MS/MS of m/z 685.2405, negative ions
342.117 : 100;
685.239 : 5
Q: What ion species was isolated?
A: [2M-H]-
Q: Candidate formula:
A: C19H21NO3S
Q: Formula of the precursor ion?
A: C38H41N2O6S2-
Q: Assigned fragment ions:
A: 342.117 C19H20NO3S-
Q: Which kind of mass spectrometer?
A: Bruker timsTOF Pro 2
Q: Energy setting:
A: 20 eV
Q: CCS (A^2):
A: 274.6
